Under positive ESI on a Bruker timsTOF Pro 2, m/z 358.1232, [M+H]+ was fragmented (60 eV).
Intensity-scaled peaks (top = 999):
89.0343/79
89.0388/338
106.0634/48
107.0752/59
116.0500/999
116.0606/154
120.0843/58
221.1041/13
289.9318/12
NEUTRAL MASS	357.1147
PRECURSOR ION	C18H20N3O3S+
FRAGMENTS	116.0500 C8H6N+; 106.0634 C7H8N+; 89.0388 C7H5+
FORMULA	C18H19N3O3S
RDBE	11
GROUPS	amide, nitrile, sulfonamide, benzene ring
SMILES	Cc1ccccc1NC(=O)CN(C)S(=O)(=O)Cc1ccc(C#N)cc1
NAME	2-[N-methyl(4-cyanophenyl)methanesulfonamido]-N-(2-methylphenyl)acetamide
